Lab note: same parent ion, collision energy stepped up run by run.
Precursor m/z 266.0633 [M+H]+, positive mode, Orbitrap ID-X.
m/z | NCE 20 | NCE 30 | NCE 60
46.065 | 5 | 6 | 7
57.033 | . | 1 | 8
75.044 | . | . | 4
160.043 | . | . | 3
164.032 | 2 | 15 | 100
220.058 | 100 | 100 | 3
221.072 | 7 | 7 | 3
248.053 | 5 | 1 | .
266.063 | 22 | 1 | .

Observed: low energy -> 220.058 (C9H9F3NO2+) base peak; high energy -> 164.032 (C6H5F3NO+) base peak.
1. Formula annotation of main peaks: 220.058 C9H9F3NO2+; 164.032 C6H5F3NO+
2. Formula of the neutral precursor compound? C10H10F3NO4
3. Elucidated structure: CC(O)(Cn1cc(C(F)(F)F)ccc1=O)C(=O)O
